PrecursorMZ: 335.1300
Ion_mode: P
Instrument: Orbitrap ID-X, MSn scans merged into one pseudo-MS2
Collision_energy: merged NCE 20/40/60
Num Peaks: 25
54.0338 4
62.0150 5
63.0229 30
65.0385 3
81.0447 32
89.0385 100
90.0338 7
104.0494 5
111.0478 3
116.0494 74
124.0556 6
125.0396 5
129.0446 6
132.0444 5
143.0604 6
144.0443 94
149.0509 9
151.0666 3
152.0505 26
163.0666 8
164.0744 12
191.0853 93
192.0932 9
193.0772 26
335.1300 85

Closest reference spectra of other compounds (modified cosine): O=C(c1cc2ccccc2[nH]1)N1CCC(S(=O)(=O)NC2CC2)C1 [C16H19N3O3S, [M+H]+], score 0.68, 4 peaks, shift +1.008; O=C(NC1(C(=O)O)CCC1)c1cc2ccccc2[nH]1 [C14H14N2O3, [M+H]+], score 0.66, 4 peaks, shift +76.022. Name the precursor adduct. [M+H]+. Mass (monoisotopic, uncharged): 334.1230. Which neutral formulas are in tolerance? C19H15FN4O (-0.8 ppm), C13H23ClN4O2S (-0.9 ppm), C16H21F3O2S (+3.9 ppm); 35 CHNOPSFCl formulas within 5 ppm. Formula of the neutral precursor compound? C19H15FN4O. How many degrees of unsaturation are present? 14. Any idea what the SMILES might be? Cc1c(C#N)cccc1C(=O)Nc1ccc(-n2ccnc2C)c(F)c1.
